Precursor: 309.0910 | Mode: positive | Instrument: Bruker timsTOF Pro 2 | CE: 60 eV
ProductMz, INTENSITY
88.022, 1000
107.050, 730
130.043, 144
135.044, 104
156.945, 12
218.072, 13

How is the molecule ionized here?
[M+H]+
So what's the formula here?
C14H16N2O4S
Any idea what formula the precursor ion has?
C14H17N2O4S+
Compound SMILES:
CC(=O)N1CSCC1C(=O)NCc1ccc(C(=O)O)cc1
